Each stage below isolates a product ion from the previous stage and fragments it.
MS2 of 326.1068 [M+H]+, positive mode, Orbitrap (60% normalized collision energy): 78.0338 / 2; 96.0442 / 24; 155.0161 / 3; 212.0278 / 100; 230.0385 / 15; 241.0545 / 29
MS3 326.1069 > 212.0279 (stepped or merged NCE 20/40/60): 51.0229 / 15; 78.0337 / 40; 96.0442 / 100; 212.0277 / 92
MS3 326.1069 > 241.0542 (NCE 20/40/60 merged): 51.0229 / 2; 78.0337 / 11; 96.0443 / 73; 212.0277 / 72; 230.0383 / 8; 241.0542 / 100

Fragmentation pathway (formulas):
C16H16N5OS+ -(C5H10N2O)-> C11H6N3S+
C16H16N5OS+ -(C4H7NO)-> C12H9N4S+
Q: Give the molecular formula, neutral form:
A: C16H15N5OS
Q: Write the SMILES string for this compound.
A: O=C(CNc1nc(-c2ccccn2)nc2sccc12)NC1CC1
